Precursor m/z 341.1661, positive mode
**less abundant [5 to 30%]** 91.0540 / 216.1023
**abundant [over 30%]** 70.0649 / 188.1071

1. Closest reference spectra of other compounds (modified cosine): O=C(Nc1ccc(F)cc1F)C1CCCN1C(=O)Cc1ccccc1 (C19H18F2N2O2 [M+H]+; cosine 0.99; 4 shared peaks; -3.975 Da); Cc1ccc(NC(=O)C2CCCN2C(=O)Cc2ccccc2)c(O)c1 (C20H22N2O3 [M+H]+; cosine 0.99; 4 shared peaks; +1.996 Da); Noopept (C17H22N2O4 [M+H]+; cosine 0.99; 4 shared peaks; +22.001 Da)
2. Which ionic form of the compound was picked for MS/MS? [M+H]+
3. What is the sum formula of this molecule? C20H21FN2O2
4. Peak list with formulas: 216.1023 C13H14NO2+; 188.1071 C12H14NO+; 91.0540 C7H7+; 70.0649 C4H8N+
5. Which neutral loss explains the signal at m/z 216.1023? C7H8FN
6. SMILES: Cc1ccc(F)cc1NC(=O)C1CCCN1C(=O)Cc1ccccc1
7. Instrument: Orbitrap ID-X
8. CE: stepped or merged NCE 15/20/60
